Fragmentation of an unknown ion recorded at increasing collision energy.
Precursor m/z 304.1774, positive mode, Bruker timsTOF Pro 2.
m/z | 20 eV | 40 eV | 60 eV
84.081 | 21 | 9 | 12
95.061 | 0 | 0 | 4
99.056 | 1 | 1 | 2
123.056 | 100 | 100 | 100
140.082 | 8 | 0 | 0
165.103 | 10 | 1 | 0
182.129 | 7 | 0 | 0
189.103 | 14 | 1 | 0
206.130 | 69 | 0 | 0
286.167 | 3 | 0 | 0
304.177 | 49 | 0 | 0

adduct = [M+H]+
fragments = 206.130 C11H16N3O+, 189.103 C11H13N2O+, 123.056 C6H7N2O+, 84.081 C5H10N+
formula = C15H21N5O2
smiles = Cc1[nH]nc(C(=O)NC2CCCC2Oc2cnn(C)c2)c1C
